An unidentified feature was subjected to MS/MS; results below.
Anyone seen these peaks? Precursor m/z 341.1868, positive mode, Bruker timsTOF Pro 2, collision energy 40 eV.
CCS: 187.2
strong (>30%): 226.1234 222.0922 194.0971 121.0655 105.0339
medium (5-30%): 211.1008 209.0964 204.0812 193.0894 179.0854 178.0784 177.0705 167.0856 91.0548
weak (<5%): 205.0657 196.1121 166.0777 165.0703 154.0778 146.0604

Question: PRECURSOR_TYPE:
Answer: [M+H]+
Question: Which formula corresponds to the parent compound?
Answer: C20H24N2O3
Question: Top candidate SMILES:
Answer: c1c(CN2CCOCC2)cccc1NC(=O)C(OC)c1ccccc1
